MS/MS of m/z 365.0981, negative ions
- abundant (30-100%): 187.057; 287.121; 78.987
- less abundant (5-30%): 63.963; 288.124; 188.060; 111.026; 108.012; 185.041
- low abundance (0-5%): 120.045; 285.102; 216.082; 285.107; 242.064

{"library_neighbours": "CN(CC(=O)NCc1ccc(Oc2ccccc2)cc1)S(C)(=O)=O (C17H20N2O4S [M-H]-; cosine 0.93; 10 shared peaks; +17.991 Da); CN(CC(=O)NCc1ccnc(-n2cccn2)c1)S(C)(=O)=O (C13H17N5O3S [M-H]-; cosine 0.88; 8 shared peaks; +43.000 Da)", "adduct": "[M-H]-", "formula": "C17H19FN2O4S", "smiles": "CN(CC(=O)NCc1ccc(Oc2ccc(F)cc2)cc1)S(C)(=O)=O", "instrument": "Bruker timsTOF Pro 2", "collision_energy": "40 eV", "ccs": "192.0"}
